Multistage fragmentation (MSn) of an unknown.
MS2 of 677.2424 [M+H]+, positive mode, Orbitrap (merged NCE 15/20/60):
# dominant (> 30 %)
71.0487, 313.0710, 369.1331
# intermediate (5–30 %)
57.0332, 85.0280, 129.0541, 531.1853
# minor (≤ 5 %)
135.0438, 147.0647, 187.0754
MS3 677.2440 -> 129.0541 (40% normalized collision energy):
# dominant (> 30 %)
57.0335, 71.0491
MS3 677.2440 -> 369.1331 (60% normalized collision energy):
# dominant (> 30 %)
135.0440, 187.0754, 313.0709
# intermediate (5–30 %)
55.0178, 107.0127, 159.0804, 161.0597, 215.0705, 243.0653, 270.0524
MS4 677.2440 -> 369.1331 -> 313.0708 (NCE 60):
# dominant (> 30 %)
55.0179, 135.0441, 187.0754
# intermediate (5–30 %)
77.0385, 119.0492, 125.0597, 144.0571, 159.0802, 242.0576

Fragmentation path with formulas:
C33H41O15+ -(C27H32O12)-> C6H9O3+
C33H41O15+ -(C12H20O9)-> C21H21O6+ -(C4H8)-> C17H13O6+
FORMULA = C33H40O15
CLASS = Flavonoids / Flavonoid glycosides
NP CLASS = Shikimates and Phenylpropanoids / Flavonoids / Flavonols
SMILES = COc1ccc(-c2oc3c(CC=C(C)C)c(OC4OC(CO)C(O)C(O)C4O)cc(O)c3c(=O)c2OC2OC(C)C(O)C(O)C2O)cc1
NAME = Icariin
MAIN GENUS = Epimedium
